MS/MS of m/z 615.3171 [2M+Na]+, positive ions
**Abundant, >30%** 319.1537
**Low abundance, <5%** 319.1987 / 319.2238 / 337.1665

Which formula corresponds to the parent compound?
C17H20N4O
What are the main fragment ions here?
319.1537 C17H20N4NaO+
Instrument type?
Bruker timsTOF Pro 2
Collision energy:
60 eV
Collision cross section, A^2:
256.9
